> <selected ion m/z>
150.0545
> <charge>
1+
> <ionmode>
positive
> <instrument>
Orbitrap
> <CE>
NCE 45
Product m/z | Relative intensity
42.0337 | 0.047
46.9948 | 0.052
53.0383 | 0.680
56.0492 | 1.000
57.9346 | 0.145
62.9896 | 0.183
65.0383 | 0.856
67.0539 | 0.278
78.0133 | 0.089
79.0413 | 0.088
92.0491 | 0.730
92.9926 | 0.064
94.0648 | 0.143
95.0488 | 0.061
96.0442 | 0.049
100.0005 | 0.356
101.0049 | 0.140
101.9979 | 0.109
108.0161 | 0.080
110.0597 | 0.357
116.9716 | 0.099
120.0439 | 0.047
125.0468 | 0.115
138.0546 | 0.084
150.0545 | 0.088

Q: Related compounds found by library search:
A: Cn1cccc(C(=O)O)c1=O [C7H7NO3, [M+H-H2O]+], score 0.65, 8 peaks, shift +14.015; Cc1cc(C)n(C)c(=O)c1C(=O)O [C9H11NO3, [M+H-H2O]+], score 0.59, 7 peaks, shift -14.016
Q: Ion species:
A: [M+H-H2O]+
Q: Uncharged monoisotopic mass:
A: 167.0582
Q: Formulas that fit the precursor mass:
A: C6H11F2NS (-1.4 ppm), C8H9NO3 (-2.7 ppm)
Q: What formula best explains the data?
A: C8H9NO3
Q: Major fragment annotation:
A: 125.0468 C6H7NO2+, 110.0597 C6H8NO+, 94.0648 C6H8N+, 92.0491 C6H6N+, 79.0413 C5H5N+
Q: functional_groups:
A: carboxylic acid, pyridine
Q: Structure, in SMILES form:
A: Cc1ccc(C(=O)O)c(=O)n1C
